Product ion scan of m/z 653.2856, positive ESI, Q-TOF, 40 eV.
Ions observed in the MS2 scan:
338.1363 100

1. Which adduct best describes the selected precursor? [2M+Na]+
2. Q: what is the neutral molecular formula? C18H21NO4
